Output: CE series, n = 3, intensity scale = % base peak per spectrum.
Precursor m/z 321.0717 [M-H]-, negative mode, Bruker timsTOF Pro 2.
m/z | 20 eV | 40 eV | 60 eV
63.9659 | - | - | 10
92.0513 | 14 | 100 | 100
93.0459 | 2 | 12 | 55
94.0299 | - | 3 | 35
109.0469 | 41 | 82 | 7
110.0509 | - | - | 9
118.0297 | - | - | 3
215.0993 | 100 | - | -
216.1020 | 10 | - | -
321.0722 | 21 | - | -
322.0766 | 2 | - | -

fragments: 109.0469 C7H6F-
formula: C15H15FN2O3S
name: N-[2-(4-fluorophenyl)ethyl]-2-(pyridine-2-sulfonyl)acetamide
smiles: C(=O)(CS(=O)(=O)c1ccccn1)NCCc1ccc(F)cc1
